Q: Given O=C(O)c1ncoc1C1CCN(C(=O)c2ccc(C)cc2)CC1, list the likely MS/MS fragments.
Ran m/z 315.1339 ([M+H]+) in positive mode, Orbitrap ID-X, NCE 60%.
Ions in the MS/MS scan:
65.0383:32 81.0695:78 91.0539:434 109.0645:286 119.0489:999 119.0596:168
